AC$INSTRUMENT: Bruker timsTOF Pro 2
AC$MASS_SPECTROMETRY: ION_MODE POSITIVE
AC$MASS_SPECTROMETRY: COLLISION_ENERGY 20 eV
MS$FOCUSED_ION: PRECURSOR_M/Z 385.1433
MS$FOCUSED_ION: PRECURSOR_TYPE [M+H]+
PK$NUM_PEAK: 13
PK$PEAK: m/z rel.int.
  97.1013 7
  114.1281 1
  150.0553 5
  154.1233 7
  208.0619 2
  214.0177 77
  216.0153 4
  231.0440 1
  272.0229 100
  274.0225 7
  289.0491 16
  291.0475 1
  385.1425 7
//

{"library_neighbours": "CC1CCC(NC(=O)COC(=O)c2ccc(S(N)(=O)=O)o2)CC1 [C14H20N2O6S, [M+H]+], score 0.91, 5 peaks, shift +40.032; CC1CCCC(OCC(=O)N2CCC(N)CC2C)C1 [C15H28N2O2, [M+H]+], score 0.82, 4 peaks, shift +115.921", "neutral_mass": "384.1355", "formula": "C17H24N2O6S", "smiles": "O=C(COC(=O)c1ccc(S(=O)(=O)NC2CC2)o1)NC1CCCCCC1"}
